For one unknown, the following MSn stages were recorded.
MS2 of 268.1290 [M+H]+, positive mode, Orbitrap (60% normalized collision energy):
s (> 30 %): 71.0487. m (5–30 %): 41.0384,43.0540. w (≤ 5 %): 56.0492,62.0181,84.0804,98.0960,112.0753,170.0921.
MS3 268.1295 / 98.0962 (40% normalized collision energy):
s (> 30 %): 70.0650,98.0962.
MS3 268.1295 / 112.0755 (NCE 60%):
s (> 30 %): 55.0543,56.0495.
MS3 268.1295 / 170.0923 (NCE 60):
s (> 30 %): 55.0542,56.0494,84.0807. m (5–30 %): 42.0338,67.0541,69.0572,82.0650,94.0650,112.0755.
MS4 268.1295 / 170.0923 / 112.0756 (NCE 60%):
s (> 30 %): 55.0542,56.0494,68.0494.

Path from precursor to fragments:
C12H18N3O4+, minus C6H6N2O4 gives C6H12N+
C12H18N3O4+, minus C6H8N2O3 gives C6H10NO+
C12H18N3O4+, minus C5H6O2 gives C7H12N3O2+, minus CH2N2O gives C6H10NO+
FORMULA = C12H17N3O4
SMILES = O=C(C1CCCO1)N1CCC(c2n[nH]c(=O)o2)CC1
